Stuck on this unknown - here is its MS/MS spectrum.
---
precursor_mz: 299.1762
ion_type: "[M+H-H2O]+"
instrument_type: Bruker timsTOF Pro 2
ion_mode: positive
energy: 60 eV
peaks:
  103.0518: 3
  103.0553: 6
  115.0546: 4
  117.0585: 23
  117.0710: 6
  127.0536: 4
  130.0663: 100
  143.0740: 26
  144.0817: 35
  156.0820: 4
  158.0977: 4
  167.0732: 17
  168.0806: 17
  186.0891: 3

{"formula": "C18H24N2O3", "groups": "amide; alcohol; benzene ring; piperidine", "smiles": "CC(=O)N1CCCCC1C(=O)NCC1(O)Cc2ccccc2C1", "name": "1-acetyl-N-[(2-hydroxy-2,3-dihydro-1H-inden-2-yl)methyl]piperidine-2-carboxamide"}
